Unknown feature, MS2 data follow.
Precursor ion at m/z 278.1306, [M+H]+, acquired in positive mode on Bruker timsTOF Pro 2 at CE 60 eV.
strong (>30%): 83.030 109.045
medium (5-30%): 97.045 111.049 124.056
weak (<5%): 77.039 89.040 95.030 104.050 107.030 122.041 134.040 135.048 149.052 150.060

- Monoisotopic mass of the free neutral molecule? 277.1227
- Can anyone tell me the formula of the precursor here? C14H17FN3O2+
- Main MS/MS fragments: 109.045 C7H6F+; 97.045 C6H6F+
- m/z 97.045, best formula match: C6H6F+
- Precursor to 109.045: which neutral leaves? C7H11N3O2
- Identify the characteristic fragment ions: 109.045 = fluorobenzyl
- Candidate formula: C14H16FN3O2
- Index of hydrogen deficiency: 8
- What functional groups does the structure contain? aniline nitrogen, benzene ring, aryl fluoride
- Annotated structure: Fc1ccc(Cc2noc(NCC3CCCO3)n2)cc1
